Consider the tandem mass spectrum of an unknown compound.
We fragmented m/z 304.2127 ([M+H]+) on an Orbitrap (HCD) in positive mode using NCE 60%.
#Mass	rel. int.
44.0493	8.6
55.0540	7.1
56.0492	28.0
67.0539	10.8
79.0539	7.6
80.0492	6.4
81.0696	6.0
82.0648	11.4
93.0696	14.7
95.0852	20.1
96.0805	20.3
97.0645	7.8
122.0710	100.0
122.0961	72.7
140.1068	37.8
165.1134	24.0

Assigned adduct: [M+H]+. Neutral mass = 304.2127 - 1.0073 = 303.2054 Da.
Mass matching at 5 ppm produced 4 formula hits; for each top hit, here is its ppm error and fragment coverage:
C16H33NS2 -0.1 ppm, 29%
C16H25N5O -1.6 ppm, 100%
C11H25F4N5 +2.7 ppm, 2%
C15H29NO5 +2.8 ppm, 41%
Since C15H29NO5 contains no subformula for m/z 122.0710, and C16H25N5O yields C6H8N3+, the latter is preferred.
Best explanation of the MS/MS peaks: C16H25N5O (-1.6 ppm, RDBE 7).
Which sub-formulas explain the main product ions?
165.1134 C8H13N4+, loss of C8H13NO
140.1068 C8H14NO+, loss of C8H12N4
122.0961 C8H12N+, loss of C8H14N4O
122.0710 C6H8N3+, loss of C10H18N2O
96.0805 C6H10N+, loss of C10H16N4O
95.0852 C7H11+, loss of C9H15N5O
56.0492 C3H6N+, loss of C13H20N4O
Explained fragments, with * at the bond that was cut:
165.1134 *N1CCN(c2cnccn2)CC1
140.1068 *C(=O)CCC1CCNCC1
96.0805 *CC1CCNCC1
Match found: C16H25N5O / O=C(CCC1CCNCC1)N1CCN(c2cnccn2)CC1
